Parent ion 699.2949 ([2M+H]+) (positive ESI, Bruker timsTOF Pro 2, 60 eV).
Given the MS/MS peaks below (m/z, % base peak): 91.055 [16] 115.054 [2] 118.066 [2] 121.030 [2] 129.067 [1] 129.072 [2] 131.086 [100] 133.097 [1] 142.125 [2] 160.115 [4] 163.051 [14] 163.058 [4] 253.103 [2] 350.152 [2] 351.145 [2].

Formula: C20H19N3O3
Fragments: 163.051 C8H7N2O2+, 160.115 C11H14N+, 131.086 C10H11+, 91.055 C7H7+
Name: N-[cyclopropyl(phenyl)methyl]-2-[4-(1,3,4-oxadiazol-2-yl)phenoxy]acetamide
Smiles: O=C(COc1ccc(-c2nnco2)cc1)NC(c1ccccc1)C1CC1
